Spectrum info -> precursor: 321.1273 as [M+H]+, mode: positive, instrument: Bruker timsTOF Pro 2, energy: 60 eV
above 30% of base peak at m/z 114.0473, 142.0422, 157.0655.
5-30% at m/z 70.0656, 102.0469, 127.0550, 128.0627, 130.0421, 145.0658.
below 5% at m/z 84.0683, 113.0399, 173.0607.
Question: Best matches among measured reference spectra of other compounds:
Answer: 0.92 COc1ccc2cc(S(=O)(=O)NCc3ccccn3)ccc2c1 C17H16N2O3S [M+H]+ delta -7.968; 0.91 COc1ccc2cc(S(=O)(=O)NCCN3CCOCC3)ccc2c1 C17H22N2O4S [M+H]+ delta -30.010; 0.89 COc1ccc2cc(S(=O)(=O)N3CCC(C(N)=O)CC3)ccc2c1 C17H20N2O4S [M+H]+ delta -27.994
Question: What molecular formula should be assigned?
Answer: C16H20N2O3S
Question: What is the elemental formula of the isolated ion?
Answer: C16H21N2O3S+
Question: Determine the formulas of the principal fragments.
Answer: 157.0655 C11H9O+, 145.0658 C10H9O+, 142.0422 C10H6O+, 128.0627 C10H8+, 114.0473 C9H6+
Question: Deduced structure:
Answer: COc1ccc2cc(S(=O)(=O)N3CCN(C)CC3)ccc2c1
